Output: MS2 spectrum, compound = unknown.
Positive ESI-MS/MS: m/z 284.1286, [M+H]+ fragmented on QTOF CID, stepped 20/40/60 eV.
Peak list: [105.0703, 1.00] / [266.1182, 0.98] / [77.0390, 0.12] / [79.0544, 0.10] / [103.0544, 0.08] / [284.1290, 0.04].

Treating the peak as [M+H]+ leaves a neutral of 284.1286 - 1.0073 = 283.1213 Da.
Considering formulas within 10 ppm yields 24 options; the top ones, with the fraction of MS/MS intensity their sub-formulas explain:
C10H17N7OS -0.7 ppm, 100%
C17H17NO3 +1.7 ppm, 100%
C7H15F2N7O3 +3.1 ppm, 95%
C12H18ClN5O +4.7 ppm, 100%
C11H18N5O2P +5.3 ppm, 100%
Result: C17H17NO3 (+1.7 ppm, RDBE 10). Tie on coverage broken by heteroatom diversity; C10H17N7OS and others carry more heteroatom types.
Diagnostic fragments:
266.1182 C17H16NO2+, loss of water (H2O)
105.0703 C8H9+, loss of C9H9NO3
103.0544 C8H7+, loss of C9H11NO3
79.0544 C6H7+, loss of C11H11NO3
77.0390 C6H5+, loss of C11H13NO3; phenyl
What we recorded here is (3-methylphenyl)methyl 2-oxo-1H,2H,5H,6H,7H-cyclopenta[b]pyridine-3-carboxylate, with formula C17H17NO3 and SMILES Cc1cccc(COC(=O)c2cc3c([nH]c2=O)CCC3)c1.
